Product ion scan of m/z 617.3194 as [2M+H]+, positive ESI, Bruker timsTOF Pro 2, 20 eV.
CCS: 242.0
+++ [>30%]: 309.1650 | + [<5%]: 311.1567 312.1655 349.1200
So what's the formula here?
C16H24N2O2S
